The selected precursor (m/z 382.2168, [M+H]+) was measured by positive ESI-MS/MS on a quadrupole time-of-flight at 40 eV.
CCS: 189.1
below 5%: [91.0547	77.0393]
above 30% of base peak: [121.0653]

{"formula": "C19H31N3O3S", "smiles": "COc1ccc(CN2CCCN(S(=O)(=O)N3CCCCCC3)CC2)cc1", "name": "1-(azepane-1-sulfonyl)-4-[(4-methoxyphenyl)methyl]-1,4-diazepane"}
